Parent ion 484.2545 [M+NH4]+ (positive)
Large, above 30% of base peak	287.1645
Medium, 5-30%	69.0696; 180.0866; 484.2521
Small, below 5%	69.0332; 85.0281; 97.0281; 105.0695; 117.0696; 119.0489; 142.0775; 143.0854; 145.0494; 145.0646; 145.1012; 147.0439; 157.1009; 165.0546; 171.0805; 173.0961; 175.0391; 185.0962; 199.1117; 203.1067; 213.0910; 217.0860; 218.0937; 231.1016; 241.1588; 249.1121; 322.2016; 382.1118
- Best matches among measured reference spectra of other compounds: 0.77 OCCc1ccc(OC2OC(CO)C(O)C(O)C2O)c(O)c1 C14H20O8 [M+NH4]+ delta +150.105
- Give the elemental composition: C24H34O9
- Key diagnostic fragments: 69.0696 = prenyl cation
- SMILES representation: CC(C)=CCc1cc(OC2OC(CO)C(O)C(O)C2O)cc(CC=C(C)C)c1C(O)C(=O)O
- Instrument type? Orbitrap ID-X
- CE: NCE 15/20/60 merged
